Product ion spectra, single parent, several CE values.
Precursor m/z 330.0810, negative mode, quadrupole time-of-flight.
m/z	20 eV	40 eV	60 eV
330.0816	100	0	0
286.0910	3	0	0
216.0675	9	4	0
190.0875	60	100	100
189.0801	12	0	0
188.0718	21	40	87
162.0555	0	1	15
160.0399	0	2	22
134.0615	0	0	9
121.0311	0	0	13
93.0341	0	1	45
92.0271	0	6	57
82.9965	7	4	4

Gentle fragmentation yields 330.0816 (C17H16NO4S-) as the main ion, while stronger fragmentation makes 190.0875 (C11H12NO2-) the main ion.
{"adduct": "[M-H]-", "fragments": "190.0875 C11H12NO2-, 189.0801 C11H11NO2-, 188.0718 C11H10NO2-, 162.0555 C9H8NO2-, 160.0399 C9H6NO2-, 121.0311 C7H5O2-, 93.0341 C6H5O-, 92.0271 C6H4O-", "formula": "C17H17NO4S", "smiles": "O=C(O)C1CCCN1C(=O)c1cccc(OCc2cccs2)c1", "name": "(2R)-1-{3-[(thiophen-2-yl)methoxy]benzoyl}pyrrolidine-2-carboxylic acid"}
